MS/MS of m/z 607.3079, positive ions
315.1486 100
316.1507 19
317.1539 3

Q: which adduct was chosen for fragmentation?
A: [2M+Na]+
Q: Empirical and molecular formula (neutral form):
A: C16H21FN2O2
Q: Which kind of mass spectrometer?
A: Bruker timsTOF Pro 2
Q: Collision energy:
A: 40 eV
Q: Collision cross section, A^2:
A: 235.4
